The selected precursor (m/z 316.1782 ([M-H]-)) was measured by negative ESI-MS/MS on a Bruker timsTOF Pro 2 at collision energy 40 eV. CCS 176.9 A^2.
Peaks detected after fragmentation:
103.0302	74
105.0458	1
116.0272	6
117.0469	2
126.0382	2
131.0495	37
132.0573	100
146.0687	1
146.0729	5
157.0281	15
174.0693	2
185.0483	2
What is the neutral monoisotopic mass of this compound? 317.1852
Best-matching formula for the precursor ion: C16H22N5O2-
What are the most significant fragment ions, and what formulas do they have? 132.0573 C7H6N3-; 116.0272 C6H2N3-; 103.0302 C6H3N2-
Peak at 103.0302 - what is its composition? C6H3N2-
Neutral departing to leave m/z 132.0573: C9H16N2O2
Which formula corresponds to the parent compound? C16H23N5O2
What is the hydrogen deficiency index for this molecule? 8
Functional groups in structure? amide; aniline nitrogen; nitrile; pyridine
SMILES: CC(C)C(NC(=O)CN(C)c1ccc(C#N)cn1)C(=O)N(C)C
